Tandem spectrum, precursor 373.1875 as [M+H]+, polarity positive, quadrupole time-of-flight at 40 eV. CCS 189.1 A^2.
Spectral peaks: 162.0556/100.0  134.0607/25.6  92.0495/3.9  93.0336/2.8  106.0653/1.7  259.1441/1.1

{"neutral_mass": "372.1798", "precursor_ion": "C19H25N4O4+", "fragments": "162.0556 C9H8NO2+; 134.0607 C8H8NO+; 92.0495 C6H6N+", "formula": "C19H24N4O4", "rdbe": "10", "groups": "amide, methoxy, benzene ring", "smiles": "COCc1nc(C2CCCCCN2C(=O)c2cccc(NC(C)=O)c2)no1", "name": "N-(3-{2-[5-(methoxymethyl)-1,2,4-oxadiazol-3-yl]azepane-1-carbonyl}phenyl)acetamide"}
